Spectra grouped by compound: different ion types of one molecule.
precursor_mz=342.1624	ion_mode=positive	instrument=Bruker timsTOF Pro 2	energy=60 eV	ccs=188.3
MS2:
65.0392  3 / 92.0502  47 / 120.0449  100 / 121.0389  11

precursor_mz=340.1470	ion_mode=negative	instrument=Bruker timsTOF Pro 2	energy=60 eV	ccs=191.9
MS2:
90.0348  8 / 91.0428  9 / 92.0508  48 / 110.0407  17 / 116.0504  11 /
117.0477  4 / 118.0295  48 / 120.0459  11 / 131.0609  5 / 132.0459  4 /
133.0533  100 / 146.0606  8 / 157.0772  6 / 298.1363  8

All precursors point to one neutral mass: 341.1551 from 342.1624 as [M+H]+; 341.1543 from 340.1470 as [M-H]-.
- Molecular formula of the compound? C19H20FN3O2
- Peak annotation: from the [M+H]+ precursor, 120.0449 C7H6NO+
- Give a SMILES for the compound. CC(=O)Nc1ccc(C(=O)N2CCN(c3ccccc3F)CC2)cc1
